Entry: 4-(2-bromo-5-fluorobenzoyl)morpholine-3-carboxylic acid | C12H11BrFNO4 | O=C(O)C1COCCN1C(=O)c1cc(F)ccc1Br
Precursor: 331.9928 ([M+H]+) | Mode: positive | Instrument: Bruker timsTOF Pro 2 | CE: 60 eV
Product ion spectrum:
200.9468/30 200.9358/31(C7H3BrFO+) 172.9402/100(C6H3BrF+) 152.9345/5 94.0223/43(C6H3F+)
